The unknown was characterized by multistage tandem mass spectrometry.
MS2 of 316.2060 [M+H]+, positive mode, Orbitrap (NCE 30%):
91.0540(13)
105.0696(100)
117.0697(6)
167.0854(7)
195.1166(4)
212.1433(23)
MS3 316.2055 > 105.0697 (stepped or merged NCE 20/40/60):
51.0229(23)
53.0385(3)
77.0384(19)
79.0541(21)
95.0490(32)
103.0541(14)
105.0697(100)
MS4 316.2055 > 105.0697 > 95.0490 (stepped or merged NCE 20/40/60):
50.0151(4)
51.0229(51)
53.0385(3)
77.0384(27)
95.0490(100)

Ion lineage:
C23H26N+ -(C15H17N)-> C8H9+
Q: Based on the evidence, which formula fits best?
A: C23H25N
Q: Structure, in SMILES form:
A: CC(NCCC(c1ccccc1)c1ccccc1)c1ccccc1
Q: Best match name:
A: fendiline
